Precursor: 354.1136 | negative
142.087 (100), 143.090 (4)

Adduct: [M-H]-
Formula: C15H21N3O5S
Fragments: 142.087 C7H12NO2-
Rdbe: 7
Groups: carboxylic acid, sulfone, urea, pyridine, piperidine
Smiles: CC1CCN(C(=O)NCc2ncccc2S(C)(=O)=O)CC1C(=O)O
Instrument: Bruker timsTOF Pro 2
Collision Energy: 40 eV
Ccs: 175.4
